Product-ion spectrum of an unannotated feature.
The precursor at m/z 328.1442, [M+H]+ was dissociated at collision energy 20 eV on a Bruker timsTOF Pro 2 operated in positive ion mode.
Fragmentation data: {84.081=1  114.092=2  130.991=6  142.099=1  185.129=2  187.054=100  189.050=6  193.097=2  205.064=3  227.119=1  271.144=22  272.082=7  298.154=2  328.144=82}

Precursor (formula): C13H22N5O3S+
Losses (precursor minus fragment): C4H8 (butene) to 272.082
Provide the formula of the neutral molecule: C13H21N5O3S
Count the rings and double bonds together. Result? 6
Annotation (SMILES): CCC(C)n1cnc(S(=O)(=O)Nc2noc(C(C)(C)C)n2)c1
